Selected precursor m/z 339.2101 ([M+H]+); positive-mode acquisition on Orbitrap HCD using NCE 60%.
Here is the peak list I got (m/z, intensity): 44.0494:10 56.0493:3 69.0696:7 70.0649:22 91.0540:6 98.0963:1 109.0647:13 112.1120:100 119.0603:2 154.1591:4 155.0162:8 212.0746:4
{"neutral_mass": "338.2028", "formula": "C18H30N2O2S", "fragments": "212.0746 C10H14NO2S+, 155.0162 C7H7O2S+, 154.1591 C10H20N+, 112.1120 C7H14N+, 91.0540 C7H7+, 70.0649 C4H8N+, 69.0696 C5H9+, 44.0494 C2H6N+", "smiles": "Cc1cccc(S(=O)(=O)N(C)C(C)CCN2CCC(C)CC2)c1"}
